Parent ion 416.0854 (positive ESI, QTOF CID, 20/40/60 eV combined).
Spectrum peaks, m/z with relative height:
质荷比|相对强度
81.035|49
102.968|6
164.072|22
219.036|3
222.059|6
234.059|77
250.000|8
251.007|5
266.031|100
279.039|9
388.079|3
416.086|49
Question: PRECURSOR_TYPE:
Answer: [M+H]+
Question: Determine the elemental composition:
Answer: C18H17N5O3S2
Question: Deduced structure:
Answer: COc1ccc(-c2nc(CSc3nnnn3Cc3ccco3)cs2)cc1OC
